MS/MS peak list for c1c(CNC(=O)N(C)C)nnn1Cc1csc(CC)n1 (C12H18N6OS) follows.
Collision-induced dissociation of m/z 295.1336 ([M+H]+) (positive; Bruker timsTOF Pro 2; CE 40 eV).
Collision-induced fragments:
  70.9955 <29>
  72.0449 <4> (C3H6NO+)
  97.0763 <2>
  125.0715 <11>
  126.0376 <100> (C6H8NS+)
Collision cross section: 172.2
